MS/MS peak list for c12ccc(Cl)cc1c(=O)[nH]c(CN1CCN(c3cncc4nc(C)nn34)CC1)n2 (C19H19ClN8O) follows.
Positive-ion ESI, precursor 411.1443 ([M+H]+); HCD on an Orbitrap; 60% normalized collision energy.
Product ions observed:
56.0494 36
70.0650 65
82.0650 43
97.0759 26
121.0759 20
123.0664 100
135.0664 24
135.0790 19
148.0868 36
176.0930 66
202.1086 51
231.1353 49
